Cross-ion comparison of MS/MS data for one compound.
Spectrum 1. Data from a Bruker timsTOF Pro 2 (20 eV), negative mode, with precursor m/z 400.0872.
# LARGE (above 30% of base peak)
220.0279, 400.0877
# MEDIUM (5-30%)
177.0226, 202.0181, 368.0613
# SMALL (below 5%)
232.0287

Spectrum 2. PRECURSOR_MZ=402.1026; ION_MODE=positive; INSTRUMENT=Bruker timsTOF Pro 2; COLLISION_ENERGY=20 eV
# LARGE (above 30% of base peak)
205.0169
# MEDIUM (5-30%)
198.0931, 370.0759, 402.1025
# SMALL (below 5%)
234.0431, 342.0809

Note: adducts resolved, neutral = 401.0945 from 400.0872 as [M-H]-; 401.0953 from 402.1026 as [M+H]+.
Question: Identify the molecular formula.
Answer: C20H17ClFN3O3
Question: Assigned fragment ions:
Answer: from the [M-H]- precursor, 368.0613 C19H12ClFN3O2-, 232.0287 C11H7ClN3O-, 220.0279 C10H7ClN3O-, 202.0181 C10H5ClN3-, 177.0226 C9H6ClN2-
Question: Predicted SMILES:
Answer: COC(=O)C(CNC(=O)c1c[nH]nc1-c1ccc(Cl)cc1)c1ccc(F)cc1
